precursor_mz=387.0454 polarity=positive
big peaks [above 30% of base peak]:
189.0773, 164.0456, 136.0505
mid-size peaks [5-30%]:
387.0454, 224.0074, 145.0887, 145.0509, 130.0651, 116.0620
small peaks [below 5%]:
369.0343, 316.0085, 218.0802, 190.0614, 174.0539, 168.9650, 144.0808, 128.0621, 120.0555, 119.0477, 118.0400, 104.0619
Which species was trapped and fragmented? [M+H]+. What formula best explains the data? C17H15BrN4O2. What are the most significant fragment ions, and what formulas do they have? 224.0074 C10H11BrN+, 189.0773 C9H9N4O+, 145.0887 C10H11N+, 145.0509 C7H5N4+, 144.0808 C10H10N+, 130.0651 C9H8N+, 118.0400 C6H4N3+, 116.0620 C9H8+. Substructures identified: amide, benzene ring, pyridine, morpholine, imidazole, aryl bromide. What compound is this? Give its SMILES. O=C(c1ccc2[nH]cnc2n1)N1CCOC(c2ccc(Br)cc2)C1. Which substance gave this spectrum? 2-(4-bromophenyl)-4-{3H-imidazo[4,5-b]pyridine-5-carbonyl}morpholine. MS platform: Orbitrap ID-X. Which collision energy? merged NCE 20/30/60.
